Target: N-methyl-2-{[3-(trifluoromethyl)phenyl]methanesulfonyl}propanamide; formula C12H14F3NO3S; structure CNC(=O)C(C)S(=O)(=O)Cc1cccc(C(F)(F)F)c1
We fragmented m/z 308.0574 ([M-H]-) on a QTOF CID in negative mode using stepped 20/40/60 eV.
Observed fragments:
pico 73.984 intens. 3
pico 127.055 intens. 10
pico 131.005 intens. 8
pico 147.062 intens. 29
pico 149.016 intens. 12
pico 159.043 intens. 22
pico 167.068 intens. 87
pico 187.074 intens. 100
pico 221.996 intens. 7
pico 244.096 intens. 5
pico 251.035 intens. 3
pico 308.057 intens. 9
